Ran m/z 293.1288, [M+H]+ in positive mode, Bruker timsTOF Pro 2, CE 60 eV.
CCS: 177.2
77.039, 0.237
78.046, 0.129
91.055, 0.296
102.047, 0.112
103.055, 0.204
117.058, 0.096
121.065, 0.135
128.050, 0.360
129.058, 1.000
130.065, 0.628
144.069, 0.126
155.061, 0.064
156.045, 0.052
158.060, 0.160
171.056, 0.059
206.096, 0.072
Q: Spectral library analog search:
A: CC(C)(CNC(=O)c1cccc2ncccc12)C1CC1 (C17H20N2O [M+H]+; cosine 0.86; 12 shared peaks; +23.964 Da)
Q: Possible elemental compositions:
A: C18H16N2O2 (+1.2 ppm), C10H17F5N2O2 (+1.7 ppm), C15H20ClF3 (+3.3 ppm), C13H22FO4P (-8.4 ppm); 30 CHNOPSFCl formulas within 10 ppm
Q: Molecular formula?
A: C18H16N2O2
Q: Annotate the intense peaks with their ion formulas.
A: 130.065 C9H8N+, 129.058 C9H7N+, 128.050 C9H6N+
Q: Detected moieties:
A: amide, methoxy, benzene ring, pyridine
Q: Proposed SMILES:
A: C(NC(=O)c1cccc2ncccc12)c1cccc(OC)c1
